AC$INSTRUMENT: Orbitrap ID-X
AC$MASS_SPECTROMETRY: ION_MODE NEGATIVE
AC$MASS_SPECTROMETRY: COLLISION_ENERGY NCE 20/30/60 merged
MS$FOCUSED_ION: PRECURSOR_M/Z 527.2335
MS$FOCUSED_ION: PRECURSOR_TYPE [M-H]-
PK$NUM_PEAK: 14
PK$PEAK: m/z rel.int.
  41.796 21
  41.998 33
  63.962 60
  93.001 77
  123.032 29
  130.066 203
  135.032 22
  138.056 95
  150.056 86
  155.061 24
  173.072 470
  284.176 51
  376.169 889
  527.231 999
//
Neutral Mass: 528.2406
Precursor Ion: C27H35N4O5S-
Formula: C27H36N4O5S
Class: Organoheterocyclic compounds > Indoles and derivatives > Indolecarboxylic acids and derivatives
Smiles: CCS(=O)(=O)N1CCC(C(C)n2c(C)c(C(=O)NCc3c(OC)cc(C)[nH]c3=O)c3ccccc32)CC1
